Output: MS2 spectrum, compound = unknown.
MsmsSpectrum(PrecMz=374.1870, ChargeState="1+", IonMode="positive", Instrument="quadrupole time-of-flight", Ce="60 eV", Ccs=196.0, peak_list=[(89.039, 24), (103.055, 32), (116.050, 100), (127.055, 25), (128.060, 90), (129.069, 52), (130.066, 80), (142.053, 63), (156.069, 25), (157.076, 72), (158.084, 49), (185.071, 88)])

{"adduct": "[M+H]+", "precursor_ion": "C23H24N3O2+", "formula": "C23H23N3O2", "smiles": "n1(C)cc(-c2ccc(C(=O)N3CCOC4(CCc5ccccc54)C3)cc2)cn1"}
